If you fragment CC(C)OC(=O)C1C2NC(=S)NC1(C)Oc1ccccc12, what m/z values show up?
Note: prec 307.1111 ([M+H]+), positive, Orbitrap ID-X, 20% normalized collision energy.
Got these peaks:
strong (>30%): 189.0543 [C11H9O3+] 231.1012 [C14H15O3+] 307.1105 [C15H19N2O3S+]
medium (5-30%): 145.0644 [C10H9O+] 188.0704 [C11H10NO2+] 265.0638 [C12H13N2O3S+]
weak (<5%): 171.0217 [C6H7N2O2S+] 187.1112 [C13H15O+] 213.0686 [C9H13N2O2S+] 279.1042
